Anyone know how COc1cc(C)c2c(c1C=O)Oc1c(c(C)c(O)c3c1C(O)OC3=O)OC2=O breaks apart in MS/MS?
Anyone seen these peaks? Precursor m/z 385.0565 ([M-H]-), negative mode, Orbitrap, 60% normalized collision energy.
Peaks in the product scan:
- (55.018, 28)
- (121.029, 15) (C7H5O2-)
- (181.065, 12)
- (197.060, 71)
- (198.068, 24)
- (209.060, 66)
- (210.068, 21)
- (211.039, 33)
- (225.055, 90)
- (226.062, 81)
- (237.055, 22) (C15H9O3-)
- (239.034, 40)
- (253.050, 34) (C15H9O4-)
- (254.057, 100) (C15H10O4-)
- (265.013, 40)
- (267.029, 71) (C15H7O5-)
